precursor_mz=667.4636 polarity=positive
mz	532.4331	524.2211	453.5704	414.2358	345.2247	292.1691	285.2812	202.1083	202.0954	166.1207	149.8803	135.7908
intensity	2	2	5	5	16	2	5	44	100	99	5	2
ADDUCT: [2M+Na]+
NEUTRAL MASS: 322.2369
FORMULA: C17H30N4O2
RDBE: 5
GROUPS: alcohol; urea; imidazole
SMILES: C1CCC(CN(C)C(=O)NCc2nccn2CC(C)C)C(O)C1
INSTRUMENT: Bruker timsTOF Pro 2
COLLISION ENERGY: 60 eV
CCS: 267.3
